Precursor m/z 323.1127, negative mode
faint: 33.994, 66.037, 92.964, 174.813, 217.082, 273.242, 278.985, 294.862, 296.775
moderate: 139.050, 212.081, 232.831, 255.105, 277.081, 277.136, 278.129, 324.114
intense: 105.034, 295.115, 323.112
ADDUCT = [M-H]-
FORMULA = C15H15F3N4O
SMILES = O=C(c1ccc(C(F)(F)F)cn1)N1CCCC(c2ncc[nH]2)C1
INSTRUMENT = Bruker timsTOF Pro 2
COLLISION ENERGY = stepped 20/40/60 eV
CCS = 190.5
